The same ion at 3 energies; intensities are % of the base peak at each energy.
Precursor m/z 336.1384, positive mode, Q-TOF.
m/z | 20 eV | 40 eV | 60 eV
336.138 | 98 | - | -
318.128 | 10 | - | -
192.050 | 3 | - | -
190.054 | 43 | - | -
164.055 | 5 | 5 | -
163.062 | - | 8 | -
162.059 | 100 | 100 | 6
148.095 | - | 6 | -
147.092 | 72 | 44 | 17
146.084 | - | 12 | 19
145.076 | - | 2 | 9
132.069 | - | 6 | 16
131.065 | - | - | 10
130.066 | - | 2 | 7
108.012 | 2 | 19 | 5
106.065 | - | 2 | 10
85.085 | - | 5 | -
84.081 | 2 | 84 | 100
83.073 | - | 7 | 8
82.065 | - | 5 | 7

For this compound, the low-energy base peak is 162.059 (C6H12NO2S+) and the high-energy base peak is 84.081 (C5H10N+).
Q: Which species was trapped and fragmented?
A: [M+H]+
Q: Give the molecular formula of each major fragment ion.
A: 318.128 C16H20N3O2S+, 190.054 C7H12NO3S+, 162.059 C6H12NO2S+, 147.092 C9H11N2+, 146.084 C9H10N2+, 132.069 C8H8N2+, 108.012 C2H6NO2S+, 84.081 C5H10N+
Q: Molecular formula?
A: C16H21N3O3S
Q: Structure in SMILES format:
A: Cn1ccc2ccc(NC(=O)C3CCCN(S(C)(=O)=O)C3)cc21
Q: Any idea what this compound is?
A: 1-methanesulfonyl-N-(1-methyl-1H-indol-6-yl)piperidine-3-carboxamide
